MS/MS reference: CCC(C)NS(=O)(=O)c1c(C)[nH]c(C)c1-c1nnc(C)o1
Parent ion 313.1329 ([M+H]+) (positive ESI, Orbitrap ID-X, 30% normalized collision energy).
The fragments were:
# m/e | Abund | annotation
135.0547 | 5 | 
169.0188 | 4 | 
178.0971 | 10 | C9H12N3O+
192.0762 | 7 | 
215.0590 | 2 | C7H11N4O2S+
240.0433 | 100 | C9H10N3O3S+
257.0699 | 45 | C9H13N4O3S+
313.1329 | 15 | C13H21N4O3S+
